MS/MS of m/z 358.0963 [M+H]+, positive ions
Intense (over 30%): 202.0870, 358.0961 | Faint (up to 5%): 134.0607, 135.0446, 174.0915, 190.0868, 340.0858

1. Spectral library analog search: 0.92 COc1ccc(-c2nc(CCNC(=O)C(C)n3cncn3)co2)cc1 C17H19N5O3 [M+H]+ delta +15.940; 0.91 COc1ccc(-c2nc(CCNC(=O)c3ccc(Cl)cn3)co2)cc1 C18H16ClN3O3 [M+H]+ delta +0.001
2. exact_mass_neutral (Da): 357.0880
3. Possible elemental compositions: C10H16N9O2PS (+1.4 ppm), C18H16ClN3O3 (+2.8 ppm), C14H14F3N5OS (+5.3 ppm), C14H22Cl2FNO4 (-5.5 ppm); 102 CHNOPSFCl formulas within 10 ppm
4. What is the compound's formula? C18H16ClN3O3
5. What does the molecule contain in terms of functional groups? amide, methoxy, benzene ring, pyridine, aryl chloride
6. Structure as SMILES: COc1ccc(-c2nc(CCNC(=O)c3cc(Cl)ccn3)co2)cc1
7. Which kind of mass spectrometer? Bruker timsTOF Pro 2
8. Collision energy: 20 eV
9. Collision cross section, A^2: 183.3
